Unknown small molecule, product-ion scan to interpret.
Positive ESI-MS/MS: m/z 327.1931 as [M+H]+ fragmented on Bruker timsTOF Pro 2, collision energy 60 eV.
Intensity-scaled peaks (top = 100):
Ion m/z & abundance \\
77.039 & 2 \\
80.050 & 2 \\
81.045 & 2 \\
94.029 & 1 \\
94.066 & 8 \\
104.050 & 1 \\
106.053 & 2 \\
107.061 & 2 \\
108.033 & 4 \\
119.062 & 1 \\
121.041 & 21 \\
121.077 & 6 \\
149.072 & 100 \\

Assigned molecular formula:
C17H22N6O
Tentative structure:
O=C(NCc1nnc(C2CC2)n1C1CC1)c1cnn2c1CCCC2
Which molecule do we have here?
N-[(4,5-dicyclopropyl-4H-1,2,4-triazol-3-yl)methyl]-4H,5H,6H,7H-pyrazolo[1,5-a]pyridine-3-carboxamide
